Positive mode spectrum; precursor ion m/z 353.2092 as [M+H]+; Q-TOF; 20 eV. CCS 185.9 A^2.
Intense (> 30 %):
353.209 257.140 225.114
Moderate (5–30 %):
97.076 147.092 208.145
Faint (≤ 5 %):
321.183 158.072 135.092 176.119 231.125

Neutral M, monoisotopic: 352.2012
Assign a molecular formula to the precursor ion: C19H25N6O+
Annotate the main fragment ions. 257.140 C14H17N4O+; 225.114 C13H13N4+; 97.076 C5H9N2+
Calculated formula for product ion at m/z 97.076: C5H9N2+
Loss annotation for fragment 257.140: C5H8N2
Which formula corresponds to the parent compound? C19H24N6O
Hydrogen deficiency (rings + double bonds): 11
Functional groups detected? methoxy, tertiary amine, benzene ring, pyrrolidine, imidazole
2D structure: COC1CC(c2nc(C)c(C)[nH]2)N(Cc2ncnn2-c2ccccc2)C1
